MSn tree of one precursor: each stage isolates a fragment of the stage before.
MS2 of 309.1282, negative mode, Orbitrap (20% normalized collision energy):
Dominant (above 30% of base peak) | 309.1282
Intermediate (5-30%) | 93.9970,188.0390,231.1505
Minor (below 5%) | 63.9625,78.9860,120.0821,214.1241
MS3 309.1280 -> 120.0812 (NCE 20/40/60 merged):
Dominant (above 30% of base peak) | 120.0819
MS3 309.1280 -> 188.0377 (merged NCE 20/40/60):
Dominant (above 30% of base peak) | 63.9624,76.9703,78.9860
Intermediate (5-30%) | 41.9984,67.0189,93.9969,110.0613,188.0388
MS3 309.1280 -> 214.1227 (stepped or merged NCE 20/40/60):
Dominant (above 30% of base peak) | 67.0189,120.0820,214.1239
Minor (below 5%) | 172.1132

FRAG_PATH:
C15H21N2O3S- -(C7H11NO3S)-> C8H10N-
C15H21N2O3S- -(C8H11N)-> C7H10NO3S-
C15H21N2O3S- -(CH5NO2S)-> C14H16NO-
Q: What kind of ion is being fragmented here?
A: [M-H]-
Q: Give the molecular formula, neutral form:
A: C15H22N2O3S
Q: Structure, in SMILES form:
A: Cc1cc(C)cc(NC(=O)C2CCN(S(C)(=O)=O)CC2)c1
